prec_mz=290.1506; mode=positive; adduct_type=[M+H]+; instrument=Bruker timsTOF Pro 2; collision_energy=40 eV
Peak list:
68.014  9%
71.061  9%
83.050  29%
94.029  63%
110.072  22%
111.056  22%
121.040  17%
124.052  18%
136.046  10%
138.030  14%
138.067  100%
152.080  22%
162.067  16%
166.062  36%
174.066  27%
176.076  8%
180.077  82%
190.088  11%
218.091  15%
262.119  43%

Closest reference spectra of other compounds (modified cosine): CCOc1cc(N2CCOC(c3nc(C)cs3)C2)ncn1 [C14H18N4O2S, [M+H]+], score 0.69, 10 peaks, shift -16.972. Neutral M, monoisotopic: 289.1426. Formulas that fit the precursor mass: C10H22F3N3OS (-0.8 ppm), C15H19N3O3 (+2.4 ppm), C10H19F4N3O2 (+6.9 ppm), C15H22ClF2N (+8.4 ppm); 19 CHNOPSFCl formulas within 10 ppm. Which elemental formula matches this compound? C15H19N3O3. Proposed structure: CCOc1cc(N2CCOC(c3ccc(C)o3)C2)ncn1. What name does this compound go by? 4-(6-ethoxypyrimidin-4-yl)-2-(5-methylfuran-2-yl)morpholine.
